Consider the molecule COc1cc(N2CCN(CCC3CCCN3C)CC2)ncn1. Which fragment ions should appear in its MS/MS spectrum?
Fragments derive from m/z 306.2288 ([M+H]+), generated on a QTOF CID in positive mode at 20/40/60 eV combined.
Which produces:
    m/z 84.081 (I=34)
    m/z 111.056 (I=13)
    m/z 112.112 (I=100)
    m/z 137.071 (I=8)
    m/z 152.082 (I=24)
    m/z 178.098 (I=23)
    m/z 207.124 (I=21)
    m/z 306.229 (I=100)
Collision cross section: 175.9
